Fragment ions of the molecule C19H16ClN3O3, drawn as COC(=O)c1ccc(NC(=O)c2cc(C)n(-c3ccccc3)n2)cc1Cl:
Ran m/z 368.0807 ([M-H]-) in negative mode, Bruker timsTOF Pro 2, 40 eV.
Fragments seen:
m/z  интенсивность %
64.0195  17
92.0510  100
116.0505  10
157.0738  32
157.0770  69
CCS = 199.1
